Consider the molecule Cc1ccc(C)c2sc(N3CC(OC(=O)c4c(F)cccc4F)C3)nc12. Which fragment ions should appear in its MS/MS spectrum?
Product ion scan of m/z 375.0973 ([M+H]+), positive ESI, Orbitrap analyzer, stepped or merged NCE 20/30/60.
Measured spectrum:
- +++ [> 30 %]: 217.0793 375.0964
- ++ [5–30 %]: 190.0681 177.0603 141.0143
- + [≤ 5 %]: 164.0524 162.0367 137.0414 178.0556 202.0555 191.0635 200.0524
